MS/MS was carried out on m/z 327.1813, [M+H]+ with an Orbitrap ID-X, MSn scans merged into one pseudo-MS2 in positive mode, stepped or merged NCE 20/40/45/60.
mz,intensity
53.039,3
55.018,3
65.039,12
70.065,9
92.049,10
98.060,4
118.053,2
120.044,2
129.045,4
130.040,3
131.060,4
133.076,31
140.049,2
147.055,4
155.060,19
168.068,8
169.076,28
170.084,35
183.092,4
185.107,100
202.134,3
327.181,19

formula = C18H22N4O2
diagnostic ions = 70.065 = pyrrolinium (proline/pyrrolidine immonium)
smiles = Cn1c(C2CCCN2C(=O)C2CCCC(=O)N2)nc2ccccc21
